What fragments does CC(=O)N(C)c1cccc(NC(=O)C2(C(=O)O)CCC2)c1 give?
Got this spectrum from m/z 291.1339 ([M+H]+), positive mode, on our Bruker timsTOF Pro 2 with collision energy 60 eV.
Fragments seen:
       mz        RA
===================
  77.0393        42
  79.0551        23
 106.0656        59
 108.0686        50
 117.0578        29
 123.0923        44
 130.0660        32
 132.0679        30
 146.0607        22
 149.0694        25
 157.0763        23
 159.0919        32
 160.0633        34
 171.0916        25
 187.0505       100
 188.0581        80
CCS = 176.2
